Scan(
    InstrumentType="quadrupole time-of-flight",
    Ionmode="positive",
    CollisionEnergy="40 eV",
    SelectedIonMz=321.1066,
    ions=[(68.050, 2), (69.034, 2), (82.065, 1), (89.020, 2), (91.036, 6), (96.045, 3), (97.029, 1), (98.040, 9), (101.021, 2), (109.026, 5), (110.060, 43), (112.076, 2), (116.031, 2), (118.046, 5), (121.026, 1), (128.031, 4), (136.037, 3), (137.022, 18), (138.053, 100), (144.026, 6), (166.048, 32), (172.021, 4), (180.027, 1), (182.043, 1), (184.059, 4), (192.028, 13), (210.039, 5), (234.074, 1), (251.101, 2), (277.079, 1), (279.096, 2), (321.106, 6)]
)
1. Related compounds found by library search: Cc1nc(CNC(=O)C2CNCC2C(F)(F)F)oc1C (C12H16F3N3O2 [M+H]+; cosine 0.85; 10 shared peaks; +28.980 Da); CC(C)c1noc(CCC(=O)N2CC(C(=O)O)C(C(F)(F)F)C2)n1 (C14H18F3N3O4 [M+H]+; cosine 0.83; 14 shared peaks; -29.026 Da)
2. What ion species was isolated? [M+H]+
3. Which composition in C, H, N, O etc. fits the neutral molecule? C13H15F3N2O4
4. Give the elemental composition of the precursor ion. C13H16F3N2O4+
5. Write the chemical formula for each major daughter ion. 192.028 C7H5F3NO2+, 166.048 C6H7F3NO+, 144.026 C6H4F2NO+, 138.053 C5H7F3N+, 137.022 C5H4F3O+, 110.060 C6H8NO+, 109.026 C4H4F3+, 91.036 C4H5F2+
6. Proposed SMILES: Cc1noc(C)c1CC(=O)N1CC(C(=O)O)C(C(F)(F)F)C1
7. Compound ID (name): (3S,4S)-1-[2-(3,5-dimethyl-1,2-oxazol-4-yl)acetyl]-4-(trifluoromethyl)pyrrolidine-3-carboxylic acid
